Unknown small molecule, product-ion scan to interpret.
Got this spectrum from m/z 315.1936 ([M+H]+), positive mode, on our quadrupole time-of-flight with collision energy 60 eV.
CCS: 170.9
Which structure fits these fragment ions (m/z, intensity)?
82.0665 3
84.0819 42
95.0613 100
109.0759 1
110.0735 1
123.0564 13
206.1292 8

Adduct [M+H]+ -> M = 315.1936 - 1.0073 = 314.1863 Da
With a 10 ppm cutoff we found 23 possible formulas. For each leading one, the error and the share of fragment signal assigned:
C13H23FN6O2 -1.0 ppm, 100%
C16H22N6O +2.6 ppm, 100%
C15H26N2O5 +6.8 ppm, 100%
Coverage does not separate C16H22N6O from C15H26N2O5; the formula is C16H22N6O (+2.6 ppm, RDBE 9).
Consistent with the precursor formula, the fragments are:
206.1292 C11H16N3O+, loss of C5H7N3
123.0564 C6H7N2O+, loss of C10H16N4
95.0613 C5H7N2+, loss of C11H16N4O
84.0819 C5H10N+, loss of C11H13N5O
82.0665 C5H8N+, loss of C11H15N5O
Bond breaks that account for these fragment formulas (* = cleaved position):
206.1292 *CC1CCCN1C(=O)Cc1ccn(C)n1
123.0564 *C(=O)Cc1ccn(C)n1
95.0613 *Cc1ccn(C)n1
84.0819 *CC1CCCN1*
What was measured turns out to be Cn1ccc(CC(=O)N2CCCC2Cn2cc(C3CC3)nn2)n1, i.e. C16H22N6O.
